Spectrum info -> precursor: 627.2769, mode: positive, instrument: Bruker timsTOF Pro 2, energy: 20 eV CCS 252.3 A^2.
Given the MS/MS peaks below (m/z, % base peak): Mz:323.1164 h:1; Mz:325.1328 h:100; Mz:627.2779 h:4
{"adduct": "[2M+Na]+", "formula": "C17H19FN2O2"}
